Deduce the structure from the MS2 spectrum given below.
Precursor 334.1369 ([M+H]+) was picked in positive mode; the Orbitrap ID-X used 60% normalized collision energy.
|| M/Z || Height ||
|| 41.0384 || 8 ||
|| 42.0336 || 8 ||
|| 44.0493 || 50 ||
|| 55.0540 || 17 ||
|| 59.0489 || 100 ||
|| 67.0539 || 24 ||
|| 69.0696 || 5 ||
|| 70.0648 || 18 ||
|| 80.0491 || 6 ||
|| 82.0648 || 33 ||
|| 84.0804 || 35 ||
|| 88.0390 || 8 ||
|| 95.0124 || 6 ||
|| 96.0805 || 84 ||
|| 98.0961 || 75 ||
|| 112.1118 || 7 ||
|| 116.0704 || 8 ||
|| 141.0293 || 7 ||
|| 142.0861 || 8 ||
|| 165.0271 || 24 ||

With [M+H]+ as the ion type, we get M = 334.1369 - 1.0073 = 333.1296.
Accurate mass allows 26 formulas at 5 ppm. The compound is C14H18F3N3O3 (-1.2 ppm, 6 rings plus double bonds).
Assigned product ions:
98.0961 C6H12N+, loss of C8H7F3N2O3
96.0805 C6H10N+, loss of C8H9F3N2O3
84.0804 C5H10N+, loss of C9H9F3N2O3; tetrahydropyridinium (piperidine type)
59.0489 C3H7O+, loss of C11H12F3N3O2
44.0493 C2H6N+, loss of C12H13F3N2O3
Substructures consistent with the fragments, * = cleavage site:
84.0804 *C1CCN(*)CC1
59.0489 *COCC
Verdict: O=C(COCC)N1CCC(Oc2nccc(C(F)(F)F)n2)CC1 (formula C14H18F3N3O3).
